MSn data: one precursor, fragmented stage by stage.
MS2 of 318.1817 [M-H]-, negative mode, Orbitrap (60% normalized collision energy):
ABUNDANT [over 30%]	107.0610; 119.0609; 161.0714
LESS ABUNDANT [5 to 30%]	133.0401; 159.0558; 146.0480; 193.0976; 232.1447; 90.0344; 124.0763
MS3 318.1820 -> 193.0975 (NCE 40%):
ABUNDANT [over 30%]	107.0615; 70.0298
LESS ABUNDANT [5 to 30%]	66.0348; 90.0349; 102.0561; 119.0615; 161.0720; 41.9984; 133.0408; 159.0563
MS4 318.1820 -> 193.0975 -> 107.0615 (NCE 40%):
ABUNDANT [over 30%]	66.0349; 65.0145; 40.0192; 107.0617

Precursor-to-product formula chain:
C17H24N3O3- -(C7H11NO)-> C10H13N2O2- -(C4H6O2)-> C6H7N2-
Elemental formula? C17H25N3O3
Candidate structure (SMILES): C1(CCC(=O)Nc2cccc(NC(=O)C(C)OC)c2)CCNC1
